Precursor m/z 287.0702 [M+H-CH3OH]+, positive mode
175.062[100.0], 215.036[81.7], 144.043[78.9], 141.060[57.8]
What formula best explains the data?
C15H15ClN4O2
Precursor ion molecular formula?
C14H12ClN4O+
Label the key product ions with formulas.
175.062 C8H7N4O+
Groups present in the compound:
methoxy, benzene ring, pyrimidine, aryl chloride
Top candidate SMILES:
n1cnc2onc(C)c2c1NCC(OC)c1ccc(Cl)cc1
Which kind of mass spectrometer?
Bruker timsTOF Pro 2
Collision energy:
40 eV
CCS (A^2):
165.1
